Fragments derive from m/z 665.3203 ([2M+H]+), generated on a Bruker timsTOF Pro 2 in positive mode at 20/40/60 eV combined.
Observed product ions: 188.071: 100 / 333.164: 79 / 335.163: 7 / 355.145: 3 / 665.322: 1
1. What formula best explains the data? C18H24N2O2S
2. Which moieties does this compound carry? amide; lactam; thioether; benzene ring
3. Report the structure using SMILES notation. CC1(C)CCN(C(=O)c2ccc(N3CCCC3=O)cc2)CCS1
